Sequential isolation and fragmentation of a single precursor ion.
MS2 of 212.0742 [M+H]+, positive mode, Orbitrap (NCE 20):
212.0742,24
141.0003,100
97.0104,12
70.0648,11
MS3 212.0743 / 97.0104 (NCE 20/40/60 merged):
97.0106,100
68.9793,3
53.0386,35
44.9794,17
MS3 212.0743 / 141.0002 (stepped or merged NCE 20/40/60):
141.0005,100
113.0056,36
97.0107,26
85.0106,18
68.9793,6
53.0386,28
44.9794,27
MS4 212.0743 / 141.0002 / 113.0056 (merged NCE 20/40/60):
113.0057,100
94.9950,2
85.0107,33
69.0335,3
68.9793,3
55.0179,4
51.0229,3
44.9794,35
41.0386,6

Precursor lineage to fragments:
C10H14NO2S+, minus C5H9NO2 gives C5H5S+
C10H14NO2S+, minus C4H9N gives C6H5O2S+, minus CO gives C5H5OS+
formula	C10H13NO2S
smiles	O=C(O)c1ccc(CN2CCCC2)s1
